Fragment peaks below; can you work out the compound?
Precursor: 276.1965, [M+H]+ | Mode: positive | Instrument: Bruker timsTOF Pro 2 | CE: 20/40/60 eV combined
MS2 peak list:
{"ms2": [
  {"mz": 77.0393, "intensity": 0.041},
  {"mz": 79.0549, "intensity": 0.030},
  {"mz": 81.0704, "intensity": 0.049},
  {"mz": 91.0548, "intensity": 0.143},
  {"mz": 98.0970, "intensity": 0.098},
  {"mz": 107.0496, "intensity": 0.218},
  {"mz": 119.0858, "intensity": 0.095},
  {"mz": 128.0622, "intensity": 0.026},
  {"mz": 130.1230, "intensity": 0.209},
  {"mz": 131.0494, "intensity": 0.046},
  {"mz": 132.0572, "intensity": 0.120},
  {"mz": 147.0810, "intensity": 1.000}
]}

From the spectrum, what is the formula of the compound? C17H25NO2
Which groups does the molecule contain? phenol, methoxy, secondary amine, benzene ring
In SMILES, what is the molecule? COC1CCCC(NC2CCCc3c(O)cccc32)C1
